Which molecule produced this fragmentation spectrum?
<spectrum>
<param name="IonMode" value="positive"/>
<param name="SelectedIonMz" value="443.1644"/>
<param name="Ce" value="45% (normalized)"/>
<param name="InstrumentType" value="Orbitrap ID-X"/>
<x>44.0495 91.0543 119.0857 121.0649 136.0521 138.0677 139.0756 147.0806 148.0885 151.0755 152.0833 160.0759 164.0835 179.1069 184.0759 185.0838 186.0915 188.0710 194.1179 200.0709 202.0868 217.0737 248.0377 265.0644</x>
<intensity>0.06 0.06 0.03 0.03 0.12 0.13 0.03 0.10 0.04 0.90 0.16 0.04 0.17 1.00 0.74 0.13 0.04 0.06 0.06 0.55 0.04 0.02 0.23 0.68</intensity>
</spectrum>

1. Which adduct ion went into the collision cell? [M+H]+
2. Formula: C23H26N2O5S
3. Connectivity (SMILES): COc1ccc(CC(C)NS(=O)(=O)c2cc3c4c(c2)c(C)cc(=O)n4CC3)cc1OC
